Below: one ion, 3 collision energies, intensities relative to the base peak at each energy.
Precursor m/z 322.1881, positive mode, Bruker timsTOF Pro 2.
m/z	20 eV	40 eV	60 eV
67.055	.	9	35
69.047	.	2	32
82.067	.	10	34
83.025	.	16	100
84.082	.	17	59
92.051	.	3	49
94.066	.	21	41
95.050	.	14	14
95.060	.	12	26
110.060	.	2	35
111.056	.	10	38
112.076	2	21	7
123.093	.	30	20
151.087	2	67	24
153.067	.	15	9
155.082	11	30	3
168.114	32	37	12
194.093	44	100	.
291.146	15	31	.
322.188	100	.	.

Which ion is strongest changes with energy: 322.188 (C15H24N5O3+) at the low end, 83.025 (C3H3N2O+) at the high end.
- Which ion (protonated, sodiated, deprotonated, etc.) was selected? [M+H]+
- Molecular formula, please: C15H23N5O3
- Report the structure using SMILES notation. C1CC(=O)N(C)CC1NC(=O)N1CCC(c2nc(C)no2)CC1
- What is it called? 4-(3-methyl-1,2,4-oxadiazol-5-yl)-N-(1-methyl-6-oxopiperidin-3-yl)piperidine-1-carboxamide
